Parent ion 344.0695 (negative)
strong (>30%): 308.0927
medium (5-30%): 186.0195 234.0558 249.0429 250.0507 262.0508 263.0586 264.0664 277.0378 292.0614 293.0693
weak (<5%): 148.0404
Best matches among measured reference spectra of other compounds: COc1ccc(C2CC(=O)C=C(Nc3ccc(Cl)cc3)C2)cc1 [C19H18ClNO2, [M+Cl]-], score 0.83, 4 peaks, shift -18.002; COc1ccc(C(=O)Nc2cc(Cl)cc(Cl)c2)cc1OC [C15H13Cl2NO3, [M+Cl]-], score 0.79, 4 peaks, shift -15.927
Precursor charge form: [M+Cl]-
Molecular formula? C18H15NO4
Which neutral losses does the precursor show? ClH (hydrogen chloride) to 308.0927
Candidate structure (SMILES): COc1cc(OC)c2c(=O)c(C(=O)c3ccccc3)c[nH]c2c1
Proposed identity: 3-benzoyl-5,7-dimethoxyquinolin-4-ol
MS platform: Orbitrap ID-X, MSn scans merged into one pseudo-MS2
Energy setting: merged NCE 15/20/40/60
